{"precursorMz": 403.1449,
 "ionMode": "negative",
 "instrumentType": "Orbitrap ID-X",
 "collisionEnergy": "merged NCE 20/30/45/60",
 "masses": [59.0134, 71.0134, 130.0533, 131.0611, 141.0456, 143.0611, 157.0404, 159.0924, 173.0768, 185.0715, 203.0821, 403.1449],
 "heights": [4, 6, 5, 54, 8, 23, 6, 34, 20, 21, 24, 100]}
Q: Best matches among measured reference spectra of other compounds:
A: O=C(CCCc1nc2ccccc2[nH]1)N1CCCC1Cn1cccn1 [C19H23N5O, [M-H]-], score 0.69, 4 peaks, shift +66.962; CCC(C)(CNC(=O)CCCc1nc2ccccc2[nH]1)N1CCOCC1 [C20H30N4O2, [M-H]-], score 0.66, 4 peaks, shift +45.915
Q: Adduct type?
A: [M-H]-
Q: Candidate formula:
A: C24H21FN2O3
Q: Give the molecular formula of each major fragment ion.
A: 203.0821 C11H11N2O2-, 159.0924 C10H11N2-, 131.0611 C8H7N2-
Q: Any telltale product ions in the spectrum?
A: 59.0134 = acetate or sugar cross-ring ion
Q: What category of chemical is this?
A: Benzenoids > Naphthalenes
Q: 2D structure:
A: C(#N)c1ccc(CCCC(=O)O)c(NC(=O)C(C)c2ccc(F)c3ccccc23)c1
Q: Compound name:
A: ONO-AE3-208
